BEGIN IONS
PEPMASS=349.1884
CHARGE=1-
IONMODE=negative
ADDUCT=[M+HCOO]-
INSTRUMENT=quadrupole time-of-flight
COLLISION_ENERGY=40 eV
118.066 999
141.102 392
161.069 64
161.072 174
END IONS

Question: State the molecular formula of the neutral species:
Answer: C16H24N4O2
Question: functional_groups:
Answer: urea, benzene ring
Question: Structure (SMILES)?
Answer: CC(NC(=O)NC1CCCCC1)c1ccc(NC(N)=O)cc1
